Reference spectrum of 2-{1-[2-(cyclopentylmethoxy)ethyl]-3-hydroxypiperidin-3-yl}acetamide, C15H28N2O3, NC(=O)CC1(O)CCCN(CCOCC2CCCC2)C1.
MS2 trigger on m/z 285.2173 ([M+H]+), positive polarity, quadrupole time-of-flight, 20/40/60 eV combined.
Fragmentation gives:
peakList = {79.0543: 3, 81.0699: 3, 83.0854: 4, 94.0652: 3, 96.0810: 13, 122.0603: 3, 122.0969: 8, 124.0759: 8, 124.1124: 4, 126.0919: 10, 139.0872: 8, 140.1076: 11, 150.0919: 2, 167.1185: 9, 185.1295: 7, 222.1859: 28, 226.1801: 3, 267.2071: 33, 285.2178: 100}
